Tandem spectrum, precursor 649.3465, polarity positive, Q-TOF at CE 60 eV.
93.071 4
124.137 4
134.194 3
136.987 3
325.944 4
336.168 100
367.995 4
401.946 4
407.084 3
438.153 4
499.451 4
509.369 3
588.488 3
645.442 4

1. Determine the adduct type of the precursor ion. [2M+Na]+
2. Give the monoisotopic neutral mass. 313.1790
3. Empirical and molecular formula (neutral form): C18H23N3O2
4. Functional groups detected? aniline nitrogen, benzene ring, pyrimidine
5. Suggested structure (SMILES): Cn1c(CN(c2ccccc2)C2CCCC2)cc(=O)n(C)c1=O
